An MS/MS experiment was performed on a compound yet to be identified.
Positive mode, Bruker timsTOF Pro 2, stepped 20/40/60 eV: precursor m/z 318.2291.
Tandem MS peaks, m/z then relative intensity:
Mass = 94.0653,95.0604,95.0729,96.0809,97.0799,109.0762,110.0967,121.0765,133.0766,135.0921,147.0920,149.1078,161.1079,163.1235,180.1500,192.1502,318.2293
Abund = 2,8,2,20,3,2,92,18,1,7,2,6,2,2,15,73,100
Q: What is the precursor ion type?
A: [M+H]+
Q: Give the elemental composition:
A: C17H27N5O
Q: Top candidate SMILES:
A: CN(CCC#N)C(=O)CCN1CCCC(Cc2nccn2C)C1
